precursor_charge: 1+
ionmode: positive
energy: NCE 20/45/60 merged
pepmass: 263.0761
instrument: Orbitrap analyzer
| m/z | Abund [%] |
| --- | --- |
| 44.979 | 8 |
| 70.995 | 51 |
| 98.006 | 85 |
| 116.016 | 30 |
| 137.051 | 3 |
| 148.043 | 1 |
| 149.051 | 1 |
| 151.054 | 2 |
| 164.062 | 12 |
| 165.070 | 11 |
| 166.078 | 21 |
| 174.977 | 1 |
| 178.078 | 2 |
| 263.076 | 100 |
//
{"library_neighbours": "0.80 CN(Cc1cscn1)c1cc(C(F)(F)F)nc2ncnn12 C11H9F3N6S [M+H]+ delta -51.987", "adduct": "[M+H]+", "formula": "C12H11FN4S", "fragments": "166.078 C8H9FN3+, 165.070 C8H8FN3+, 164.062 C8H7FN3+, 98.006 C4H4NS+", "smiles": "Cn1c(NCc2cscn2)nc2c(F)cccc21"}
